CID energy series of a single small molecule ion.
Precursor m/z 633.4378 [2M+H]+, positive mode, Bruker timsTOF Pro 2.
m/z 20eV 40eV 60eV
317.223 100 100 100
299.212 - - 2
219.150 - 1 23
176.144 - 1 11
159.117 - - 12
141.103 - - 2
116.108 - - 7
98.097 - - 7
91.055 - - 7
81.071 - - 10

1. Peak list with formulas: 317.223 C19H29N2O2+, 219.150 C13H19N2O+, 176.144 C12H18N+, 159.117 C12H15+
2. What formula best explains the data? C19H28N2O2
3. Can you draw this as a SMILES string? N(C(=O)NC1CCC(O)CC1)C1CCC(Cc2ccccc2)C1
